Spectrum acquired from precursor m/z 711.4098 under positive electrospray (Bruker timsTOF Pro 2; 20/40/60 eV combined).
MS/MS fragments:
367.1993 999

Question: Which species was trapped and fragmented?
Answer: [2M+Na]+
Question: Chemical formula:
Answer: C20H28N2O3
Question: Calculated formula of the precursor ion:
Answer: C40H56N4NaO6+
